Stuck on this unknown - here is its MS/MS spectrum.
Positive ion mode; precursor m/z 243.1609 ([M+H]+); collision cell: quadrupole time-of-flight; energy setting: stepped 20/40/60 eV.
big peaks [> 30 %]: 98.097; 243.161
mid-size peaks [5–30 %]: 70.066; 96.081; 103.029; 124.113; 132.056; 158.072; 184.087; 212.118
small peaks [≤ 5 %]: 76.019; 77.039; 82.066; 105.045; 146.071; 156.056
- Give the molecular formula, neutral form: C14H18N4
- Any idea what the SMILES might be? CN1C2CCC1CN(c1ccc(C#N)cn1)CC2
- What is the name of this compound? 6-{9-methyl-3,9-diazabicyclo[4.2.1]nonan-3-yl}pyridine-3-carbonitrile
